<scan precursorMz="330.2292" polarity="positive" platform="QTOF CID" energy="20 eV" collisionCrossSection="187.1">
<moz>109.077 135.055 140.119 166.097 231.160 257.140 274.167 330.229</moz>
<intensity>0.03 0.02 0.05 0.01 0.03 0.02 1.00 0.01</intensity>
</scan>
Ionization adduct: [M+H]+
Characteristic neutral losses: C4H8 (butene) to 274.167
Which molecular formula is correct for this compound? C18H27N5O
Enter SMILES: c1c(C(C)(C)C)nn(C(C)(C)C)c1NC(=O)NCc1cccnc1
